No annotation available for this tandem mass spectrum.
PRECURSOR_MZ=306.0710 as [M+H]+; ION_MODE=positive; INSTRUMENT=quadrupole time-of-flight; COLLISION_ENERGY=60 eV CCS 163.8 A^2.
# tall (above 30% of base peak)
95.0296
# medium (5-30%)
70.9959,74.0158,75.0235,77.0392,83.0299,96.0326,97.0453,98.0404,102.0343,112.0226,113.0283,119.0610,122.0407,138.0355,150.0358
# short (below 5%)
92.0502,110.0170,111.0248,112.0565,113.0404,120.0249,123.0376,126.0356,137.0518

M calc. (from [M+H]+): 306.0710 - 1.0073 = 305.0637 Da
Accurate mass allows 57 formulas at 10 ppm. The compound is C14H12FN3O2S (+1.0 ppm, 10 rings plus double bonds).
Annotated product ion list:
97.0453 C6H6F+, loss of C8H7N3O2S
95.0296 C6H4F+, loss of C8H9N3O2S
83.0299 C5H4F+, loss of C9H9N3O2S
Answer: C14H12FN3O2S, c1(OCc2noc(Cc3csc(C)n3)n2)cccc(F)c1
